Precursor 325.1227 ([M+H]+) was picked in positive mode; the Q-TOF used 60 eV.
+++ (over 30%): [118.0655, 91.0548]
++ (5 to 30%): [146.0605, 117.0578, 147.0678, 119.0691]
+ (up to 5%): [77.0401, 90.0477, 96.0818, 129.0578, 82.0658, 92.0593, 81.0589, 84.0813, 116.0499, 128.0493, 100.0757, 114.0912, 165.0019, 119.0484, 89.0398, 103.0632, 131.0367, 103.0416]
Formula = C15H20N2O4S
Groups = lactam; alcohol; sulfonamide; benzene ring; pyrrolidine
Smiles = CC1CN(S(=O)(=O)c2ccc3c(c2)C(=O)NCC3)CC1CO
